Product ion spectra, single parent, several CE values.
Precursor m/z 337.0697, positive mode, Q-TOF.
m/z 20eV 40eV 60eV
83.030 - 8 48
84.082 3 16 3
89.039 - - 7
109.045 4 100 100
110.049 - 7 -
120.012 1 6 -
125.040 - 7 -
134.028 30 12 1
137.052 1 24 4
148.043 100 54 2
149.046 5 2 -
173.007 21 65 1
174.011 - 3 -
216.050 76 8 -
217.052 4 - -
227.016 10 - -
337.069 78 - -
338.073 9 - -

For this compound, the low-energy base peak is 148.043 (C5H10NO2S+) and the high-energy base peak is 109.045 (C7H6F+).
adduct	[M+H]+
fragments	227.016 C5H11N2O4S2+; 216.050 C9H11FNO2S+; 173.007 C7H6FO2S+; 148.043 C5H10NO2S+; 134.028 C4H8NO2S+; 109.045 C7H6F+; 84.082 C5H10N+
formula	C12H17FN2O4S2
smiles	Cc1cccc(F)c1S(=O)(=O)NCCN1CCCS1(=O)=O
